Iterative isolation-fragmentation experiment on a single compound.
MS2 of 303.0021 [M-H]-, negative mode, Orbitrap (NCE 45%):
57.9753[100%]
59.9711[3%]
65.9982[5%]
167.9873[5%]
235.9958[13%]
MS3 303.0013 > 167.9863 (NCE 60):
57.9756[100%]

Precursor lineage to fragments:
C12H7N4O2S2- -(C7H5NS)-> C5H2N3O2S-
formula: C12H8N4O2S2
smiles: c12c([nH]c(=S)[nH]c1=O)NC(=O)C(C#N)C2c1cccs1
